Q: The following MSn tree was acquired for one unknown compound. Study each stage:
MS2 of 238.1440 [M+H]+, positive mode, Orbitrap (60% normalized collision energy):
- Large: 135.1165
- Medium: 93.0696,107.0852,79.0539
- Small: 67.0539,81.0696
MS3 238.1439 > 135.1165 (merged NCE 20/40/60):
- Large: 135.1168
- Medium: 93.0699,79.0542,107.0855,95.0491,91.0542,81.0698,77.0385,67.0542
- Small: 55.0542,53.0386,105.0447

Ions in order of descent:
C13H20NO3+ -(C3H5NO3)-> C10H15+
Determine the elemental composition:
C13H19NO3
SMILES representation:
O=C(O)CNC(=O)C12CC3CC(CC(C3)C1)C2
Best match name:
1-adamantecarboxylic acid glycine
